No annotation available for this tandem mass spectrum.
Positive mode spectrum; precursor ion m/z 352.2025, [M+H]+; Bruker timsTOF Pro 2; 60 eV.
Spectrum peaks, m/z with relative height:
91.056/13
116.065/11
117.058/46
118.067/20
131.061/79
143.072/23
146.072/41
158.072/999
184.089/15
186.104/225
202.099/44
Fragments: 202.099 C11H12N3O+, 186.104 C11H12N3+, 158.072 C9H8N3+
Formula: C21H25N3O2
Rdbe: 11
Groups: alcohol, benzene ring, pyridine, pyrazole
Smiles: CC(C)(C)c1ccc(OCC(O)Cn2nccc2-c2cccnc2)cc1
